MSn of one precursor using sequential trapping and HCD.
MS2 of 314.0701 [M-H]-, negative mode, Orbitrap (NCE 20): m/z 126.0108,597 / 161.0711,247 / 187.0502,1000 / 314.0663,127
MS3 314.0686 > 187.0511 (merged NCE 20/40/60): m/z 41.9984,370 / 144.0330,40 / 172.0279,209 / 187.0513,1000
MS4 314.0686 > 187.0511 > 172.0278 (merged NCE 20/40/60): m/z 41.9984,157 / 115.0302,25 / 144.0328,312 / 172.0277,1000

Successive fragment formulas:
C16H13ClN3O2- -(C6H6ClN)-> C10H7N2O2- -(CH3)-> C9H4N2O2-
FORMULA	C16H14ClN3O2
SMILES	CN1C(=O)Cc2cc(NC(=O)Nc3cccc(Cl)c3)ccc21
